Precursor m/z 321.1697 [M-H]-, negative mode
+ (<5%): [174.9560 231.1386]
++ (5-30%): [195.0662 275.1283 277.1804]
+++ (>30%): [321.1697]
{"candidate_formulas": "C12H27N4O4P (0.0 ppm), C16H28F2O2S (-2.6 ppm), C18H26O5 (-3.3 ppm), C14H22F4N4 (-3.4 ppm); 10 CHNOPSFCl formulas within 5 ppm", "formula": "C18H26O5", "neutral_losses": "CO2 (carbon dioxide) to 277.1804, C2H6O (ethanol) to 275.1283", "groups": "ester, ketone, phenol, benzene ring", "smiles": "CCCCCCCC(=O)c1c(O)cc(O)cc1CC(=O)OCC", "name": "Cytosporone b", "instrument": "Orbitrap ID-X", "collision_energy": "NCE 20%"}
